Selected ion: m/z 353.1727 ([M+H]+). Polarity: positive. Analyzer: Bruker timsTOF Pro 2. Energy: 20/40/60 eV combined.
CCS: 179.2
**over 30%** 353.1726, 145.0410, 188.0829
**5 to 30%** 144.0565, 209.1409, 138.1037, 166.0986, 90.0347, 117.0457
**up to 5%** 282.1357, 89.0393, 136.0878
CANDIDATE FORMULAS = C13H23F3N6S (-0.8 ppm), C18H20N6O2 (+1.8 ppm), C15H30ClN2O3P (-8.0 ppm); 58 CHNOPSFCl formulas within 10 ppm
FORMULA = C18H20N6O2
SMILES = CN(C)c1nccc(C2CN(C(=O)c3n[nH]c4ccccc34)CCO2)n1
